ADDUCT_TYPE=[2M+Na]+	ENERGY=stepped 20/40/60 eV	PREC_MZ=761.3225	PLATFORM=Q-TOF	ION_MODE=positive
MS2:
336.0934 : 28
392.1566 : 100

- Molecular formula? C18H22F3N3O2
